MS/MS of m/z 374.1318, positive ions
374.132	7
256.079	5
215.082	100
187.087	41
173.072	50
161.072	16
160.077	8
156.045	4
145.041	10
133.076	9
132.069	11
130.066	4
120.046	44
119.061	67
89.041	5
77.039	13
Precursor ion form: [M+H]+
Which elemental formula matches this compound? C19H17F2N3O3
Annotate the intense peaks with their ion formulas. 156.045 C10H6NO+; 133.076 C8H9N2+
Which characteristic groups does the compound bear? amide; benzene ring
Structure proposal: O=C(CCCc1nc(-c2ccccc2)no1)Nc1ccccc1OC(F)F
MS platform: Bruker timsTOF Pro 2
Which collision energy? stepped 20/40/60 eV
CCS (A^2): 182.4
